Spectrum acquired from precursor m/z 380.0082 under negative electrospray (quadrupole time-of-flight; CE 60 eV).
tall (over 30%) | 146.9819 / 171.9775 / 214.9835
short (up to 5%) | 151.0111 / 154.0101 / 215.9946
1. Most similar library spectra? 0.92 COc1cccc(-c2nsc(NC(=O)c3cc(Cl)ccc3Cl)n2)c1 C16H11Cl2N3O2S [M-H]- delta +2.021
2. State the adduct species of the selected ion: [M-H]-
3. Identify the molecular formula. C16H10ClF2N3O2S
4. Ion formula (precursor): C16H9ClF2N3O2S-
5. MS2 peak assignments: 171.9775 C7HClF2N-; 146.9819 C6H2ClF2-
6. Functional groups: amide; methoxy; benzene ring; aryl fluoride; aryl chloride
7. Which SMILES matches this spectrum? COc1cccc(-c2nsc(NC(=O)c3cc(F)c(F)cc3Cl)n2)c1
8. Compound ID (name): 2-chloro-4,5-difluoro-N-[3-(3-methoxyphenyl)-1,2,4-thiadiazol-5-yl]benzamide
